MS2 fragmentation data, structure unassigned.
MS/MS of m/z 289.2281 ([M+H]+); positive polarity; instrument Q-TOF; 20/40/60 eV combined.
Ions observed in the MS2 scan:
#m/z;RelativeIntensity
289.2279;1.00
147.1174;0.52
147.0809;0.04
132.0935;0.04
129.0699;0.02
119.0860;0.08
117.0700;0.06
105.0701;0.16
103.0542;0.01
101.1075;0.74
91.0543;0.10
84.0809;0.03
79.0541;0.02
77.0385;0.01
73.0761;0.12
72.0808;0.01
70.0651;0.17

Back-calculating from [M+H]+, 289.2281 - 1.0073 yields a neutral mass of 288.2208 Da.
Within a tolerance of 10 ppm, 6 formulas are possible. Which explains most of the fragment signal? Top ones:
C15H29FN2O2 -1.7 ppm, 50%
C18H28N2O +2.3 ppm, 100%
C16H33O2P -3.4 ppm, 0%
C11H25FN8 +7.6 ppm, 53%
C15H32N2OS -9.4 ppm, 50%
Note: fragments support C18H28N2O best. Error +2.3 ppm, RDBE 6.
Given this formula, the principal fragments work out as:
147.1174 C11H15+, loss of C7H14N2O
105.0701 C8H9+, loss of C10H20N2O
101.1075 C5H13N2+, loss of C13H16O
73.0761 C3H9N2+, loss of C15H20O
70.0651 C4H8N+, loss of C14H21NO; pyrrolinium (proline/pyrrolidine immonium)
The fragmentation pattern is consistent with CC(C)c1ccc(C(C)CC(=O)N(C)C2CCNC2)cc1, formula C18H28N2O.
